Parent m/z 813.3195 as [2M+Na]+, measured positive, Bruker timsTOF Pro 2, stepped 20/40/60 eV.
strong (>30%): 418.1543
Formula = C22H22FN3O3
